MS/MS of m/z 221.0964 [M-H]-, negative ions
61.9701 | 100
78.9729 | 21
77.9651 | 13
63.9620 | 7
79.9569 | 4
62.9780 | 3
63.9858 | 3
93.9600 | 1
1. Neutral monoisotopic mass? 222.1038
2. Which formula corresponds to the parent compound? C8H18N2O3S
3. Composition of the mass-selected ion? C8H17N2O3S-
4. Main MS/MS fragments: 79.9569 O3S-; 63.9858 H2NOS-; 62.9780 HNOS-; 61.9701 NOS-
5. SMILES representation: C(N)(CCS(=N)(=O)CCCC)C(=O)O
6. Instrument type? Orbitrap ID-X
7. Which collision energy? NCE 60%
